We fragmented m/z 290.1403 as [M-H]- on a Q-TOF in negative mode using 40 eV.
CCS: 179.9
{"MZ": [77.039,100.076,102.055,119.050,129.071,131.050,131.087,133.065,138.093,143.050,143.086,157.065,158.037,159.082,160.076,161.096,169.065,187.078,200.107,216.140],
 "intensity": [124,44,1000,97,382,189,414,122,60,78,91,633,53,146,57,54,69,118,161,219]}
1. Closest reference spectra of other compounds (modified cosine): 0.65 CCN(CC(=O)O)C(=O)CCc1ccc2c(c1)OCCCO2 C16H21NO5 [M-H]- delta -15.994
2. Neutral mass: 291.1471
3. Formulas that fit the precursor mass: C9H21N7O2S (-0.6 ppm), C16H21NO4 (+1.8 ppm), C13H22FNO5 (-2.1 ppm), C14H23F2NOS (+2.5 ppm), C14H26FNS2 (-5.1 ppm); 17 CHNOPSFCl formulas within 10 ppm
4. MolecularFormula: C16H21NO4
5. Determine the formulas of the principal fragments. 157.065 C11H9O-; 131.087 C10H11-; 102.055 C4H8NO2-
6. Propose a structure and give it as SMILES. C1CCOC(c2ccccc2)C1C(=O)N(CC)CC(=O)O
